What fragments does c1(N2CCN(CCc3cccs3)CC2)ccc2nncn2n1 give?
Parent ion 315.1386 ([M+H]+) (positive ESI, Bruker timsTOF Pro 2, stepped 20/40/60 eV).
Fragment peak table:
TALL (> 30 %): [315.1388 [C15H19N6S+]]
MEDIUM (5–30 %): [77.0385	97.0762 [C5H9N2+]	111.0265 [C6H7S+]	121.0512 [C5H5N4+]	162.0780 [C7H8N5+]	217.1202 [C10H13N6+]	246.1067]
Collision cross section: 178.8
